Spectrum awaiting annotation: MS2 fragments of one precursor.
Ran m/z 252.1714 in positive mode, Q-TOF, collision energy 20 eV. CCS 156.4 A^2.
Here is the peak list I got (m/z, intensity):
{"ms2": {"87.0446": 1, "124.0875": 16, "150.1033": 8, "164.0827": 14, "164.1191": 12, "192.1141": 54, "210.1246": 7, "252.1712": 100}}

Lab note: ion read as [M+H]+, so M = 252.1714 - 1.0073 = 251.1641 Da.
5 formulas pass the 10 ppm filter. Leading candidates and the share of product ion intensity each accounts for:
C10H22FN3O3 -1.6 ppm, 100%
C13H21N3O2 +3.0 ppm, 100%
C11H26NO3P -3.6 ppm, 100%
C12H26ClNO2 -4.3 ppm, 85%
C8H22ClN7 +6.4 ppm, 78%
Tied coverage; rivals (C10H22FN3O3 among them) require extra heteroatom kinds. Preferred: C13H21N3O2, +3.0 ppm, RDBE 5.
Product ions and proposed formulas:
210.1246 C10H16N3O2+, loss of propene (C3H6)
192.1141 C10H14N3O+, loss of C3H8O
164.1191 C9H14N3+, loss of C4H8O2
164.0827 C8H10N3O+, loss of C5H12O
150.1033 C8H12N3+, loss of C5H10O2
124.0875 C6H10N3+, loss of C7H12O2
Cleaved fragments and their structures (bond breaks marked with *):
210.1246 *OC1(c2nnc3n2CCCC3)CCOC1
192.1141 *C1(c2nnc3n2CCCC3)CCOC1
124.0875 *c1nnc2n1CCCC2
Verdict: 3-[3-(propan-2-yloxy)oxolan-3-yl]-5H,6H,7H,8H-[1,2,4]triazolo[4,3-a]pyridine, formula C13H21N3O2, SMILES n1nc2n(c1C1(OC(C)C)CCOC1)CCCC2.
